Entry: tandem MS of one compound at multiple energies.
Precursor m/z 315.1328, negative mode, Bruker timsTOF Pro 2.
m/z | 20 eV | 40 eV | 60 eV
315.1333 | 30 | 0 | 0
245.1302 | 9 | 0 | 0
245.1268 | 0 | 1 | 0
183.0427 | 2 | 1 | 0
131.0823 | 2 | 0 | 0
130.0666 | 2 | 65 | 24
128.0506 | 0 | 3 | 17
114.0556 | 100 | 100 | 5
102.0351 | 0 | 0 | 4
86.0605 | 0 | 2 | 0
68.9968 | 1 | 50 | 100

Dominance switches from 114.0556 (C5H8NO2-) to 68.9968 (CF3-) across the collision energy range.
adduct	[M-H]-
fragments	130.0666 C9H8N-; 128.0506 C9H6N-; 114.0556 C5H8NO2-; 68.9968 CF3-
formula	C15H19F3N2O2
smiles	CCC(CO)NC(=O)NC1(C(F)(F)F)CCc2ccccc21
